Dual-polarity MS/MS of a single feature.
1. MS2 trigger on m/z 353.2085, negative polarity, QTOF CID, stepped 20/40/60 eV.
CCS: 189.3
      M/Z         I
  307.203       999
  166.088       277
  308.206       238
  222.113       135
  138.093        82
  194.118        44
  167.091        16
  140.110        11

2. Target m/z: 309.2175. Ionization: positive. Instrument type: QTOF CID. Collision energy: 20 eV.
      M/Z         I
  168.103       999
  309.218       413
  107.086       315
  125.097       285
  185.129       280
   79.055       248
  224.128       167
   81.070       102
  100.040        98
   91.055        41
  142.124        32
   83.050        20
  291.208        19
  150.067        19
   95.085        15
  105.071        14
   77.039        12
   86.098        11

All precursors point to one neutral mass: 308.2103 from 353.2085 as [M+HCOO]-, 308.2102 from 309.2175 as [M+H]+.
- Best-fit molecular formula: C17H28N2O3
- Which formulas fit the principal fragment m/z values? from the [M+HCOO]- precursor, 307.203 C17H27N2O3-, 222.113 C12H16NO3-, 194.118 C11H16NO2-, 166.088 C9H12NO2-, 138.093 C8H12NO-
- Give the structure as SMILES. O=C(CCC(=O)NC1CCOC(C2CC2)C1)NC1CCCC1
